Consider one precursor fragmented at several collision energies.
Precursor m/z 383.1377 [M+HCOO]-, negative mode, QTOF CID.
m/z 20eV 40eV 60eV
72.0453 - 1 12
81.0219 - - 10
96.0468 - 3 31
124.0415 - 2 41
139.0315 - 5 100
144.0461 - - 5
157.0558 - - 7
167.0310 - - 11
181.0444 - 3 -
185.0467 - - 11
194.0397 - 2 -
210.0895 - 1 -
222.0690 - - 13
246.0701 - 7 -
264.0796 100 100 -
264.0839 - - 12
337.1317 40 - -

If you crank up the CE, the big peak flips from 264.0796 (C14H15ClNO2-) to 139.0315 (C8H8Cl-).
Fragments	337.1317 C17H22ClN2O3-; 264.0796 C14H15ClNO2-; 222.0690 C12H13ClNO-; 139.0315 C8H8Cl-; 124.0415 C6H6NO2-; 96.0468 C5H6NO-; 72.0453 C3H6NO-
Formula	C17H23ClN2O3
Smiles	CNC(=O)CC1(O)CCCN(C(=O)c2cc(C)c(Cl)cc2C)C1
